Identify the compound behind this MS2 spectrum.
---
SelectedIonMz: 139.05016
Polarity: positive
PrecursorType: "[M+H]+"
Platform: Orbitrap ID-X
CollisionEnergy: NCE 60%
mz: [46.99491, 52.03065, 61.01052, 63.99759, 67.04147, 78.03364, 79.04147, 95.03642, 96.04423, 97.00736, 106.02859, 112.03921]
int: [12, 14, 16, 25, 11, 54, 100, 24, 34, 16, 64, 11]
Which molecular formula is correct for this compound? C6H6N2O2. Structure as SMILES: NC(=O)c1ccc[n+]([O-])c1. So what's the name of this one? Nicotinamide N-oxide.
